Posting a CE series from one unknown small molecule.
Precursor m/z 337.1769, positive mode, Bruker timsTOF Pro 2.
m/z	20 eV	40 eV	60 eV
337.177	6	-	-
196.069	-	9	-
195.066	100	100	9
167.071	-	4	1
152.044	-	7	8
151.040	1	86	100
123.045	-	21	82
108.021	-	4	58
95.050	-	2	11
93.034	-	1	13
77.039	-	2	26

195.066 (C10H11O4+) is most intense at low collision energy but is overtaken by 151.040 (C8H7O3+) at high collision energy.
1. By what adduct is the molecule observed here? [M+H]+
2. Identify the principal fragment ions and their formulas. 195.066 C10H11O4+, 151.040 C8H7O3+, 123.045 C7H7O2+, 95.050 C6H7O+, 93.034 C6H5O+, 77.039 C6H5+
3. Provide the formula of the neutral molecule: C17H24N2O5
4. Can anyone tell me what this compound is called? 2-(2-methoxy-5-{octahydropyrazino[2,1-c][1,4]oxazine-8-carbonyl}phenoxy)ethan-1-ol
5. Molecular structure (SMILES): COc1ccc(C(=O)N2CCN3CCOCC3C2)cc1OCCO
